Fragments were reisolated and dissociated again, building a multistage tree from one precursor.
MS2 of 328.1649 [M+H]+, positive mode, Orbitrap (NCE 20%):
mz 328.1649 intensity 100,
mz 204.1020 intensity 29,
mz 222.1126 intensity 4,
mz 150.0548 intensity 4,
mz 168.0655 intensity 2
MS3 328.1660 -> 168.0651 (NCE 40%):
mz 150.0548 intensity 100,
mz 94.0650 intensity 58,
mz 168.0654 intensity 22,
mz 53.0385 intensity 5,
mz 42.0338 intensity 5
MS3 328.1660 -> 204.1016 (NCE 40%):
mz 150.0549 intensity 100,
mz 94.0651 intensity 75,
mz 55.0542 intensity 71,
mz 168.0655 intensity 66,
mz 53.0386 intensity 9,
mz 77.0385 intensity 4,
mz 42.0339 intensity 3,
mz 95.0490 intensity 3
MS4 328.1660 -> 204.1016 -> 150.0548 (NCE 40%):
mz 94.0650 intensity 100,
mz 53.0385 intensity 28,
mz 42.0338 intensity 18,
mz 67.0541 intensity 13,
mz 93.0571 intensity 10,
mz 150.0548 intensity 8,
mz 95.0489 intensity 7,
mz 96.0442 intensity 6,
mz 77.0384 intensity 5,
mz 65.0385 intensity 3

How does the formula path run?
C18H22N3O3+ -(C6H8N2O)-> C12H14NO2+ -(C4H6)-> C8H8NO2+
Which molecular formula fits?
C18H21N3O3
Annotated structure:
O=c1c(C(=O)Nc2ccc(OC)nc2)c(C)cc(C)n1CC1CC1
